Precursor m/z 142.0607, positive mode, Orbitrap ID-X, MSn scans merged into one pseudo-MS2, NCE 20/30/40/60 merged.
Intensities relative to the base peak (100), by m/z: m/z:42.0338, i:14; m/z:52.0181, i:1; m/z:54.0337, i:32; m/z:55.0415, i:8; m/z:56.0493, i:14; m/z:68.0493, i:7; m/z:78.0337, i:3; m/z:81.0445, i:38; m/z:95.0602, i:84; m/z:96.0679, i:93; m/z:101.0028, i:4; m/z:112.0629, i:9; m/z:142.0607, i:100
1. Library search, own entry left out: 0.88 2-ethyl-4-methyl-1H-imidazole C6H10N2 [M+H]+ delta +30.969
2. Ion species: [M+H]+
3. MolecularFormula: C5H7N3O2
4. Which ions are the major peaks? 96.0679 C5H8N2+, 95.0602 C5H7N2+, 81.0445 C4H5N2+
5. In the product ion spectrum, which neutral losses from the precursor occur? NO2 (a nitro radical) to 96.0679
6. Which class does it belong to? Azoles / Imidazoles
7. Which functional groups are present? nitro, imidazole
8. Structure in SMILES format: Cc1ncc([N+](=O)[O-])n1C
9. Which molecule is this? dimetridazole
